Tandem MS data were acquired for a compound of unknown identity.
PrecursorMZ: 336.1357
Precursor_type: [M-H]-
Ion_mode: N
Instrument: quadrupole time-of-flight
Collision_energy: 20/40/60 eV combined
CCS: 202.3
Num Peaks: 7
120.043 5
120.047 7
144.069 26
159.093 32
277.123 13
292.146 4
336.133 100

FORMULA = C19H19N3O3
SMILES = Cc1ccc2c(c1)nc(CCNC(=O)c1ccc(C(=O)O)cc1)n2C
NAME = 4-{[2-(1,5-dimethyl-1H-1,3-benzodiazol-2-yl)ethyl]carbamoyl}benzoic acid
